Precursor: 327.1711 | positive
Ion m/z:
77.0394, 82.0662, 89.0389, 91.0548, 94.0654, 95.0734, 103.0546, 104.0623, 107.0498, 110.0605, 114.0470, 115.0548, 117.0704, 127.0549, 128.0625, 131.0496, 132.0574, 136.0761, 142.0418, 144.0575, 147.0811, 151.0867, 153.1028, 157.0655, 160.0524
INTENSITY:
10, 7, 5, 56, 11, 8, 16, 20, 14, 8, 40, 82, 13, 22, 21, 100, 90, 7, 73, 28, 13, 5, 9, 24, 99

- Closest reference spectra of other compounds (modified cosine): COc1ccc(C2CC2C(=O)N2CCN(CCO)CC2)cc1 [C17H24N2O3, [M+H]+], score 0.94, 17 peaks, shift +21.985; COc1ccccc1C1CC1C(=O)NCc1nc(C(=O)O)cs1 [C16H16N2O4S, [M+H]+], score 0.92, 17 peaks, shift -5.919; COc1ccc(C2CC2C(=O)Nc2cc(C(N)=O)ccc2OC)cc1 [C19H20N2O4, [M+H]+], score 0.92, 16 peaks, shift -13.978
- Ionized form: [M+H]+
- Which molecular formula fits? C19H22N2O3
- Any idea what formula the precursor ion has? C19H23N2O3+
- Report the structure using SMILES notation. COc1ccc(C2CC2C(=O)N2CCC(c3ncco3)CC2)cc1
- Which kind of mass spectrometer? Bruker timsTOF Pro 2
- Energy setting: 60 eV
- CCS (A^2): 180.0
